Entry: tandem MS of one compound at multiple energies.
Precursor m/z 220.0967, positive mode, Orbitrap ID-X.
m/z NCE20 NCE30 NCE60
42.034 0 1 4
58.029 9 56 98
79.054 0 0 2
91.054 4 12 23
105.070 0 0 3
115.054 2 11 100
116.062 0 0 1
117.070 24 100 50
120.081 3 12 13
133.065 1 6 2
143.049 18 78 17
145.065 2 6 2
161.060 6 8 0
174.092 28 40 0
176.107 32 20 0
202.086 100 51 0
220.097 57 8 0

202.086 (C12H12NO2+) is most intense at low collision energy but is overtaken by 115.054 (C9H7+) at high collision energy.
Adduct	[M+H]+
Formula	C12H13NO3
Name	1-methyl-5-oxo-2-phenylpyrrolidine-3-carboxylic acid
Smiles	CN1C(=O)CC(C(=O)O)C1c1ccccc1
